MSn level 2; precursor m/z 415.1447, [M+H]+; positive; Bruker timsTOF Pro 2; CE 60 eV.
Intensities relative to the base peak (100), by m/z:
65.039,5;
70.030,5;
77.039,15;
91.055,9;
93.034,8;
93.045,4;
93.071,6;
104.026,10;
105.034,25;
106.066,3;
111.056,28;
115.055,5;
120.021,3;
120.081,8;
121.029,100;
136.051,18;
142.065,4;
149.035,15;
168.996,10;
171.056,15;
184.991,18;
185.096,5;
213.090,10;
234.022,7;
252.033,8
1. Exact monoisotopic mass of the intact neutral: 414.1362
2. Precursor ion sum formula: C20H23N4O4S+
3. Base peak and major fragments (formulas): 136.051 C6H6N3O+; 105.034 C7H5O+; 77.039 C6H5+
4. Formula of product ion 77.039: C6H5+
5. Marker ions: 105.034 = benzoyl; 77.039 = phenyl
6. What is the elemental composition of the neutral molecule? C20H22N4O4S
7. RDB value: 12
8. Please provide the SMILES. Cc1nccc(NC(=O)c2cccc(S(=O)(=O)N3CC4CC5CC4C3C5O)c2)n1
